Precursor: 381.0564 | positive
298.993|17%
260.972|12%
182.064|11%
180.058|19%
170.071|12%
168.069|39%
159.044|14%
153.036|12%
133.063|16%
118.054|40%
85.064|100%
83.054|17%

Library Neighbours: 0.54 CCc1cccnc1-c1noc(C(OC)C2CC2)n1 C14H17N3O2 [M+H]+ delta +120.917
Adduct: [M+H]+
Formula: C15H17BrN4O3
Smiles: COC(C(=O)Nc1cc(Br)ccc1-n1cncn1)C1CCOC1
Instrument: Bruker timsTOF Pro 2
Collision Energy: 60 eV
Ccs: 174.5
